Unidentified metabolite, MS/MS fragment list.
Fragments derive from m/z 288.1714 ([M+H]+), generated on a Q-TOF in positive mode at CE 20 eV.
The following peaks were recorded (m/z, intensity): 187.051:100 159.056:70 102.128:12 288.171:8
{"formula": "C16H21N3O2", "smiles": "CC(C)N(C(=O)Cn1ncc2ccccc2c1=O)C(C)C"}
